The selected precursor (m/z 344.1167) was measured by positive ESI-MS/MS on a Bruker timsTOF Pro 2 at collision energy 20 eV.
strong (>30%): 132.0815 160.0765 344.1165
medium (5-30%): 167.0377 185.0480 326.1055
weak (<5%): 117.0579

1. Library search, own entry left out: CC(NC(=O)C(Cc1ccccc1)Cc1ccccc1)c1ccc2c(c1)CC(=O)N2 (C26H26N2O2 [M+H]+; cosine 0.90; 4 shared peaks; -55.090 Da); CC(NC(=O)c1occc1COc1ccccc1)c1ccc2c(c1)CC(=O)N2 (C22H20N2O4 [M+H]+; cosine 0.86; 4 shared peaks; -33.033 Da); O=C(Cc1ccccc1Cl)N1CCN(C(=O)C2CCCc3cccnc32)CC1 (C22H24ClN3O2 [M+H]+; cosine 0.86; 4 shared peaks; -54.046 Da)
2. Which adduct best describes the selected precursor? [M+H]+
3. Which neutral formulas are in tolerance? C18H18ClN3O2 (+1.9 ppm), C13H16ClF2N7 (-8.6 ppm), C11H17N7O4S (+9.2 ppm), C12H17N5O7 (-9.8 ppm); 70 CHNOPSFCl formulas within 10 ppm
4. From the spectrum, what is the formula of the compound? C18H18ClN3O2
5. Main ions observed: 326.1055 C18H17ClN3O+, 185.0480 C8H10ClN2O+, 167.0377 C8H8ClN2+, 160.0765 C10H10NO+, 132.0815 C9H10N+
6. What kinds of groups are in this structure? amide, benzene ring, pyridine, aryl chloride
7. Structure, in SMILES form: CC(=O)Nc1ccc(NC(=O)C2CCCc3cccnc32)c(Cl)c1
